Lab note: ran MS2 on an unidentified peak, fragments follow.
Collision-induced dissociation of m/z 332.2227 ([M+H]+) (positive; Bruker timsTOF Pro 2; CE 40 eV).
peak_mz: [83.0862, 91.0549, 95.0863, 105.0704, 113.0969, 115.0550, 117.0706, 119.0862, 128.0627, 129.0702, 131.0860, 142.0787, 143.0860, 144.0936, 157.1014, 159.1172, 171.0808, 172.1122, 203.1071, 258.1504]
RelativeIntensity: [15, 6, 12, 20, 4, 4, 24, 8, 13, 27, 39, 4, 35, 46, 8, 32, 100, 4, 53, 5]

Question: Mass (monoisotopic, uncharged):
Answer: 331.2147
Question: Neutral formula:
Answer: C20H29NO3
Question: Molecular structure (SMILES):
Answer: C1CCC(CNC2CCOC(CC)C2)c2cc(C(=O)OC)ccc21
Question: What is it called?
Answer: methyl 8-{[(2-ethyloxan-4-yl)amino]methyl}-5,6,7,8-tetrahydronaphthalene-2-carboxylate
